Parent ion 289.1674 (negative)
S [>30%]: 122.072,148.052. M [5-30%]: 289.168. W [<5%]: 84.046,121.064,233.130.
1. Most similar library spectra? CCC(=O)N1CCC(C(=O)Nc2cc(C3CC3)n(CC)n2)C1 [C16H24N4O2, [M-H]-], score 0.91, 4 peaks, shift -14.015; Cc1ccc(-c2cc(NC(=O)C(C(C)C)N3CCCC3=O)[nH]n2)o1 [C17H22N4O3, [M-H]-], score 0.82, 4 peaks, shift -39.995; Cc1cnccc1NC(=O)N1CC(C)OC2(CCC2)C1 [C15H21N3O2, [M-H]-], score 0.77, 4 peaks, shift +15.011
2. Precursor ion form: [M-H]-
3. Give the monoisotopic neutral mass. 290.1743
4. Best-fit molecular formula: C15H22N4O2
5. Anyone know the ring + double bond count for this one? 7
6. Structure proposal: C1CCN(C(C(=O)Nc2cc(C3CC3)n[nH]2)C(C)C)C1=O
7. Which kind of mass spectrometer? Bruker timsTOF Pro 2
8. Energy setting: 40 eV
9. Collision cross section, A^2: 176.8
